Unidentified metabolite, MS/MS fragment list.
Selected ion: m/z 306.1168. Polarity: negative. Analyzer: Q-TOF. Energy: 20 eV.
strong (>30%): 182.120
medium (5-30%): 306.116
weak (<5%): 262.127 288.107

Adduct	[M-H]-
Neutral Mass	307.1242
Precursor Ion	C16H20NO3S-
Formula	C16H21NO3S
Name	1-[2-(thiophen-3-yl)acetyl]-decahydroquinoline-2-carboxylic acid
Smiles	O=C(O)C1CCC2CCCCC2N1C(=O)Cc1ccsc1
